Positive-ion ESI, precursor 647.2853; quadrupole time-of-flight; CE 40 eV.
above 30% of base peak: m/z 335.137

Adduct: [2M+Na]+
Formula: C18H20N2O3
Precursor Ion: C36H40N4NaO6+
Fragments: 335.137 C18H20N2NaO3+
